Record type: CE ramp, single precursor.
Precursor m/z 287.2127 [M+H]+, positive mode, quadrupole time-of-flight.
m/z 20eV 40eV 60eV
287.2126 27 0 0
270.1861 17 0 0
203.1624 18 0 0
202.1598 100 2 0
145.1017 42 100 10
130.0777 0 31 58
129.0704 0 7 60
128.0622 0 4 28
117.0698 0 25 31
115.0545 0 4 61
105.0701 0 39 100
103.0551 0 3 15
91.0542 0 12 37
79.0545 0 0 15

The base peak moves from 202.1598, C14H20N+, at the lowest energy to 105.0701, C8H9+, at the highest.
{"fragments": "270.1861 C18H24NO+, 202.1598 C14H20N+, 145.1017 C11H13+, 130.0777 C10H10+, 129.0704 C10H9+, 128.0622 C10H8+, 117.0698 C9H9+, 115.0545 C9H7+", "formula": "C18H26N2O", "smiles": "Cc1ccccc1C1CC(N(C(=O)C(C)CN)C2CC2)C1"}
